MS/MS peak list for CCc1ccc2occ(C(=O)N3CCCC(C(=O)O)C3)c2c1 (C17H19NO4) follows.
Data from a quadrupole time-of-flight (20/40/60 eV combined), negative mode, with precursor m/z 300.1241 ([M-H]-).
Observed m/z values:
130.043 0.52, 145.066 1.00, 256.135 0.45, 300.124 0.48
CCS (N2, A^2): 177.9
